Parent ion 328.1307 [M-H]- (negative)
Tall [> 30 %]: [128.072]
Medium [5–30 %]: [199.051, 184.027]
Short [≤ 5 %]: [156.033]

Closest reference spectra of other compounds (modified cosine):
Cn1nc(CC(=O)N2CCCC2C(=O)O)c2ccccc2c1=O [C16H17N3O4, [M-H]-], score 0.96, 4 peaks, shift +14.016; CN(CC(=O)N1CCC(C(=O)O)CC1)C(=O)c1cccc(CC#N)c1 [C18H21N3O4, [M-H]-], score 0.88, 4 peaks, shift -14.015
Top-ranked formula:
C17H19N3O4
Formula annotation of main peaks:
199.051 C11H7N2O2-; 184.027 C10H4N2O2-; 128.072 C6H10NO2-
How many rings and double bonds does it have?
10
Structure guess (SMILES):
c1(=O)c2ccccc2c(CC(=O)N2CCCCC2C(=O)O)nn1C
What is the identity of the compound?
1-[2-(3-methyl-4-oxo-3,4-dihydrophthalazin-1-yl)acetyl]piperidine-2-carboxylic acid
Which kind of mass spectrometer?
Bruker timsTOF Pro 2
CE:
40 eV
CCS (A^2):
181.0
